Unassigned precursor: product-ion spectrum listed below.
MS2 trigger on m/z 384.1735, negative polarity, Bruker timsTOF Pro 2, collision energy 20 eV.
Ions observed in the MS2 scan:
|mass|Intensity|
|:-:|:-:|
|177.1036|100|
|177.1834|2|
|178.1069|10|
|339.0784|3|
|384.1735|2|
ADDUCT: [M-H]-
NEUTRAL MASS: 385.1802
PRECURSOR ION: C21H23FN3O3-
FRAGMENTS: 177.1036 C10H13N2O-
FORMULA: C21H24FN3O3
RDBE: 11
GROUPS: phenol, aniline nitrogen, urea, benzene ring, piperazine, aryl fluoride
SMILES: O=C(NC1CCCOc2ccc(F)cc21)N1CCN(c2ccccc2O)CC1
NAME: N-(7-fluoro-2,3,4,5-tetrahydro-1-benzoxepin-5-yl)-4-(2-hydroxyphenyl)piperazine-1-carboxamide
